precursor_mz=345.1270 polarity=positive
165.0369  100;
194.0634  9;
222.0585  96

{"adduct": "[M+H]+", "neutral_mass": "344.1195", "formula": "C18H20N2O3S", "fragments": "222.0585 C11H12NO2S+, 194.0634 C10H12NOS+, 165.0369 C9H9OS+", "smiles": "COc1cccc(NC(=O)CNC(=O)c2cc3c(s2)CCCC3)c1", "instrument": "Orbitrap ID-X", "collision_energy": "NCE 20%"}
